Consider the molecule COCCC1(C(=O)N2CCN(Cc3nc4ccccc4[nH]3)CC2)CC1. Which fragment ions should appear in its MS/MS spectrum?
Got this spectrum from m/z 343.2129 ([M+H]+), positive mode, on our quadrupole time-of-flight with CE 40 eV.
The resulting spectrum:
225.1599 3 C12H21N2O2+
131.0611 14 C8H7N2+
127.0762 46 C7H11O2+
99.0811 3 C6H11O+
95.0498 19 C6H7O+
85.0651 100 C5H9O+
67.0546 27 C5H7+
65.0390 4 C5H5+
Collision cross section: 178.9
